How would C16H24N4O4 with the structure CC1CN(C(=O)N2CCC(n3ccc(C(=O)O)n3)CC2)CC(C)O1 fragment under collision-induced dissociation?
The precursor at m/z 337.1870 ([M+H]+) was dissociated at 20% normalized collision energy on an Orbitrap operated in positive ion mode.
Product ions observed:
84.0444 4 C4H6NO+
84.0808 4 C5H10N+
110.0600 13 C6H8NO+
142.0863 64 C7H12NO2+
157.1336 3 C8H17N2O+
178.0977 3 C9H12N3O+
196.1081 75 C9H14N3O2+
222.0875 100 C10H12N3O3+
225.1601 20 C12H21N2O2+
240.0980 33
293.1976 4 C15H25N4O2+
337.1871 25 C16H25N4O4+
